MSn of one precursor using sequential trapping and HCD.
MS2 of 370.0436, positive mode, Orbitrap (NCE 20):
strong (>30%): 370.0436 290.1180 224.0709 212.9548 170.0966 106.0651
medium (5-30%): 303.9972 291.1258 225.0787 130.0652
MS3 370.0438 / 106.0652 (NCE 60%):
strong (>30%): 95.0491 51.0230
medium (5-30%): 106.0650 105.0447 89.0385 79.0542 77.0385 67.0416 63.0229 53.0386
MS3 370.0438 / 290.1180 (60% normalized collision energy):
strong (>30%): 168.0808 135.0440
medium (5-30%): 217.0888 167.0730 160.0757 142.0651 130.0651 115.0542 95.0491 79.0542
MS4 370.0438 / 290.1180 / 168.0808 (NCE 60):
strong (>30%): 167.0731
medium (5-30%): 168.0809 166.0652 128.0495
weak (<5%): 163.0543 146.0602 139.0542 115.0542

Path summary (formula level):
C19H17BrNO2+, minus C12H9BrO2 gives C7H8N+
C19H17BrNO2+, minus BrH gives C19H16NO2+, minus C7H6O2 gives C12H10N+
adduct: [M+H]+
formula: C19H16BrNO2
smiles: Brc1cc2c(cc1C1Nc3ccccc3C3C=CCC31)OCO2
